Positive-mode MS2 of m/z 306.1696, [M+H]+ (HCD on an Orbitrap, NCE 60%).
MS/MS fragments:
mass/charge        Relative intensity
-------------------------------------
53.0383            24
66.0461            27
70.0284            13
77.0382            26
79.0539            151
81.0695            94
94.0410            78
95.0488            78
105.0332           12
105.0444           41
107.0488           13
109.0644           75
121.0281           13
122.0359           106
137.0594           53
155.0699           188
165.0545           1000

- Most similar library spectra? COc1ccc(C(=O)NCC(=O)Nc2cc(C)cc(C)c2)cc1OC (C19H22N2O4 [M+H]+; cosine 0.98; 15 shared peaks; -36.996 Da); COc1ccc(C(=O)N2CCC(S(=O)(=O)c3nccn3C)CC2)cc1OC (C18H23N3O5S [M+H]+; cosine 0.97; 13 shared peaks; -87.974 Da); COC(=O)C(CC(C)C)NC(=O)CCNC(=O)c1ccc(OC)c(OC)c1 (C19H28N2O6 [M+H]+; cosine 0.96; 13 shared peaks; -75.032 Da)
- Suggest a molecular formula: C17H23NO4
- Are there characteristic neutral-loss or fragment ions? 77.0382 = phenyl
- Suggested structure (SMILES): c1cc(C(=O)N2CCOC3CCCCC32)cc(OC)c1OC
